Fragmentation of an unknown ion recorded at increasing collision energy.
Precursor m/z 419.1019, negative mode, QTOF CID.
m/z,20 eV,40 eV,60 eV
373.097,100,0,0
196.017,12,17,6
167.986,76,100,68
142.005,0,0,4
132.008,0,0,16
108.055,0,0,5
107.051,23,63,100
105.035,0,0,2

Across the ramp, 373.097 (C19H18ClN2O4-) is the base peak at the low end and 107.051 (C7H7O-) at the high end.
ADDUCT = [M+HCOO]-
FRAGMENTS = 373.097 C19H18ClN2O4-; 196.017 C9H7ClNO2-; 167.986 C7H3ClNO2-; 132.008 C7H2NO2-; 107.051 C7H7O-
FORMULA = C19H19ClN2O4
NAME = 3-(6-chloro-2-oxo-2,3-dihydro-1,3-benzoxazol-3-yl)-N-[2-(4-methylphenoxy)ethyl]propanamide
SMILES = Cc1ccc(OCCNC(=O)CCn2c(=O)oc3cc(Cl)ccc32)cc1
